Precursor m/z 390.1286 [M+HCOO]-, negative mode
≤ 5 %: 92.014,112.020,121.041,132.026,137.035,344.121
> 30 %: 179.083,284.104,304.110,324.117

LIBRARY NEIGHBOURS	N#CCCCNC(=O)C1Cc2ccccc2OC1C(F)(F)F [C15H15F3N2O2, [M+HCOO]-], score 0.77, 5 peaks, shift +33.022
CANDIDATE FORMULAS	C17H22ClF2NO2 (-0.9 ppm), C15H18F3N3O3 (+1.1 ppm), C13H20F5N3S (+1.7 ppm), C12H19F4N3O4 (-2.2 ppm), C20H24ClNS (-4.1 ppm); 66 CHNOPSFCl formulas within 10 ppm
FORMULA	C15H18F3N3O3
FRAGMENTS	344.121 C15H17F3N3O3-, 324.117 C15H16F2N3O3-, 304.110 C15H15FN3O3-, 284.104 C15H14N3O3-, 179.083 C9H11N2O2-, 137.035 C6H5N2O2-
GROUPS	amide, pyridine, pyrrolidine, trifluoromethyl
SMILES	n1cccc(C(=O)N2CC(C(N)=O)C(C(F)(F)F)C2)c1OC(C)C
INSTRUMENT	Bruker timsTOF Pro 2
COLLISION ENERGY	20 eV
CCS	192.9
